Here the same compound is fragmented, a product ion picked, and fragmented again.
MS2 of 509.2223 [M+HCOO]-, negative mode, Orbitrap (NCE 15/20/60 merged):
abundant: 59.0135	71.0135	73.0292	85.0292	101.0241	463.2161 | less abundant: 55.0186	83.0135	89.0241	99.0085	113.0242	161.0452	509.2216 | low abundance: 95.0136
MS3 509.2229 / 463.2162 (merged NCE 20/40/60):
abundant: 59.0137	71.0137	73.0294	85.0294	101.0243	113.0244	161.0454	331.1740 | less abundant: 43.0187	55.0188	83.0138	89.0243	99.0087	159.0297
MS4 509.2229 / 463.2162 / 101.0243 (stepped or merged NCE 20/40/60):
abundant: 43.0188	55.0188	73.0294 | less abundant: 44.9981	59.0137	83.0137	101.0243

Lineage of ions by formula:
C22H37O13-, minus CH2O2 gives C21H35O11-, minus C17H30O8 gives C4H5O3-
formula: C21H36O11
smiles: CC1(C)C2CC(OC3OC(COC4OCC(O)(CO)C4O)C(O)C(O)C3O)C1(C)CC2O
